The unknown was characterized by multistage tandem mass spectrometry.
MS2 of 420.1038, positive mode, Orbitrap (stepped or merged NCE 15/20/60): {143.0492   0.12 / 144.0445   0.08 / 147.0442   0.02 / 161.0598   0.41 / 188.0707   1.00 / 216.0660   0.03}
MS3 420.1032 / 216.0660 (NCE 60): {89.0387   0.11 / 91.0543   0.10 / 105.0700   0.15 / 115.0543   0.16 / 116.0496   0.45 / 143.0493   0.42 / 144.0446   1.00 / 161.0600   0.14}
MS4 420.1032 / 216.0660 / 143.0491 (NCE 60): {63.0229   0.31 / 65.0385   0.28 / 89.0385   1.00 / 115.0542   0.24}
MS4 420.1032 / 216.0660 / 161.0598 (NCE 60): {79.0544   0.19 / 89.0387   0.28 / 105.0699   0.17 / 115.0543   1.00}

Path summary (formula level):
C19H19FN3O5S+, minus C7H9FN2O2S gives C12H10NO3+, minus C2H3NO2 gives C10H7O+
C19H19FN3O5S+, minus C7H9FN2O2S gives C12H10NO3+, minus C2HNO gives C10H9O2+
Question: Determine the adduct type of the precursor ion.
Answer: [M+H]+
Question: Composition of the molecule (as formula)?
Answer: C19H18FN3O5S
Question: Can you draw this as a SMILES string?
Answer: Cc1ccc2c(c1)C(=O)N(C(C)C(=O)Nc1ccc(F)c(NS(C)(=O)=O)c1)C2=O
